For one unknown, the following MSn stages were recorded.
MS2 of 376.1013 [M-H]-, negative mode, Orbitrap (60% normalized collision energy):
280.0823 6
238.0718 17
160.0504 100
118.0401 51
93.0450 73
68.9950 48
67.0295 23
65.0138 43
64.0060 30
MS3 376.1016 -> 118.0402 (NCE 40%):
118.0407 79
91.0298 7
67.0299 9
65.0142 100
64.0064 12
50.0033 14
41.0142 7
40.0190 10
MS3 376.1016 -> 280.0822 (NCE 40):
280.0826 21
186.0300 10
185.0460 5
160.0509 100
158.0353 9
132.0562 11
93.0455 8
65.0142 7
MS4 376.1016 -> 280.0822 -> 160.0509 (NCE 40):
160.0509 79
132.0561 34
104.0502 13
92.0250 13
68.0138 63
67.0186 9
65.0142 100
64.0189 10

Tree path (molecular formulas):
C17H13F3N5O2- -(C5H4O2)-> C12H9F3N5- -(C4H2N5)-> C8H7F3-
{"formula": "C17H14F3N5O2", "smiles": "O=C(Nc1cccnc1)c1cnn2c1NC(c1ccco1)CC2C(F)(F)F"}
